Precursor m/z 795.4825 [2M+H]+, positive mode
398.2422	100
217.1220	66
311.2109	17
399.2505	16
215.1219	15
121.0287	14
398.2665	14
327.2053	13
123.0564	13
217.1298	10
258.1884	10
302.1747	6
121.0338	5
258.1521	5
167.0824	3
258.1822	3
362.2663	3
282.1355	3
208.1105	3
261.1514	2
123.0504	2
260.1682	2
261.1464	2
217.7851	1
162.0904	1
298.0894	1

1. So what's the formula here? C23H31N3O3
2. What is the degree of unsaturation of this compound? 10
3. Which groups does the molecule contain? amide; benzene ring; morpholine; pyrazole
4. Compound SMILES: CCn1cc(C2CN(C(=O)c3ccc(OCC4CCCCC4)cc3)CCO2)cn1
5. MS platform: Bruker timsTOF Pro 2
6. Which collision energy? 60 eV
7. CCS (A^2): 289.2
